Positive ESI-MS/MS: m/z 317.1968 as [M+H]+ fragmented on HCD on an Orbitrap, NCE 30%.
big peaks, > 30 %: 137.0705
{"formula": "C17H24N4O2", "precursor_ion": "C17H25N4O2+", "fragments": "137.0705 C7H9N2O+", "smiles": "COc1c(C)cnc(CN(C)C(=O)c2c(C)nn(C)c2C)c1C"}
